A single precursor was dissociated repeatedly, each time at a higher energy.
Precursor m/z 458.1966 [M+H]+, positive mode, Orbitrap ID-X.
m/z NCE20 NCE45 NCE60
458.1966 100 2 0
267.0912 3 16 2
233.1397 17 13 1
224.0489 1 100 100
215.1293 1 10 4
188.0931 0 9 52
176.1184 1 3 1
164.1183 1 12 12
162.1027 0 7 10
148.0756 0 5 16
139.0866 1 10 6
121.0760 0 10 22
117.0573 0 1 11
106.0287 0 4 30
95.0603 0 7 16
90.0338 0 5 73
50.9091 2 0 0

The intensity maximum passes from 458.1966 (C21H28N7O3S+) at low energy to 224.0489 (C9H10N3O2S+) at high energy.
Formula: C21H27N7O3S
Smiles: CC(C)n1nnc2cc(S(=O)(=O)N(C)CC(=O)N3CCN(c4ccccn4)CC3)ccc21
